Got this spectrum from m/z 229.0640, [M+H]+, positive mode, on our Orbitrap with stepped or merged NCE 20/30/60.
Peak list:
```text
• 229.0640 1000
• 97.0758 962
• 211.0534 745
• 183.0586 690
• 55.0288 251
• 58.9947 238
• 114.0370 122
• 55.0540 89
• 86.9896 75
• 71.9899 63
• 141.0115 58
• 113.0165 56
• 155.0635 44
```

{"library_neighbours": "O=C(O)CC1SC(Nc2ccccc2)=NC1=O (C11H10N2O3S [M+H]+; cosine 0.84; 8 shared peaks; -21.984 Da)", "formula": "C9H12N2O3S", "groups": "carboxylic acid; thioether; pyrrolidine", "smiles": "S1C(N2CCCC2)=NC(=O)C1CC(=O)O"}
